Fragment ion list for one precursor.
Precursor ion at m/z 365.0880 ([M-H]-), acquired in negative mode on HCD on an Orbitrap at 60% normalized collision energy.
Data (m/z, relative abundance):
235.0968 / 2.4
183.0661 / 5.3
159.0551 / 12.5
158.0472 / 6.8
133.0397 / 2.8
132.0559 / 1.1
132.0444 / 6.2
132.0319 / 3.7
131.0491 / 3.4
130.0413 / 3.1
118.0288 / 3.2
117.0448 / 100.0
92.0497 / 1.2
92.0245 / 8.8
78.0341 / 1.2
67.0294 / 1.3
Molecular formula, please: C18H14N4O5
Please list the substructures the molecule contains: carboxylic acid; phenol; aniline nitrogen; benzene ring; pyrimidine
Tentative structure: O=C(O)c1cccc(Nc2nccc(Nc3ccc(O)c(C(=O)O)c3)n2)c1
Record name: 5-))2-(3-Carboxyanilino)pyrimidin-4-yl(amino(-2-hydroxybenzoic acid
